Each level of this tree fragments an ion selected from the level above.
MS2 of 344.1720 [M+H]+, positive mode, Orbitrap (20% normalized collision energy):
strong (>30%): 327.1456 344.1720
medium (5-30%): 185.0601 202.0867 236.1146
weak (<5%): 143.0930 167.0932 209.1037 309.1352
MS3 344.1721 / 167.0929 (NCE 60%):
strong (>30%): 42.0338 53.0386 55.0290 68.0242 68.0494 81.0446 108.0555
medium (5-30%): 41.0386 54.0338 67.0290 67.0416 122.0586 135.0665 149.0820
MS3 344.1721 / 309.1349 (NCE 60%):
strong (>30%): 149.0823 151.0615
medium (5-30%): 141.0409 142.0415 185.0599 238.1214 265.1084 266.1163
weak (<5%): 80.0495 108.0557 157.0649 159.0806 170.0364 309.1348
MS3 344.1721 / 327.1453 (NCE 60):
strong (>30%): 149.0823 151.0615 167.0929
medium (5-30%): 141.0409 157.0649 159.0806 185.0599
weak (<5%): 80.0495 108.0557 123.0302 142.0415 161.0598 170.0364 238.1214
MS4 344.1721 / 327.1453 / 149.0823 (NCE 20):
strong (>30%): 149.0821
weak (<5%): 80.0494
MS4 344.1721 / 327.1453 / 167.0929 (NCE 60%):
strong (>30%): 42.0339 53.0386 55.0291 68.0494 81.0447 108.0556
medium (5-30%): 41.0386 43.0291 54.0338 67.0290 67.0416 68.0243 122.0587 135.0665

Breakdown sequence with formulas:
C17H22N5O3+, minus H5NO gives C17H17N4O2+
C17H22N5O3+, minus H3N gives C17H19N4O3+, minus C10H10O3 gives C7H9N4+
1. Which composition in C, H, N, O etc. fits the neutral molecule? C17H21N5O3
2. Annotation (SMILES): COc1ccc(C2C(C(N)=O)=C(C)Nc3nc(CCCO)nn32)cc1
3. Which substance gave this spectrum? 2-(3-Hydroxypropyl)-7-(4-methoxyphenyl)-5-methyl-4,7-dihydro-[1,2,4]triazolo[1,5-a]pyrimidine-6-carboxamide
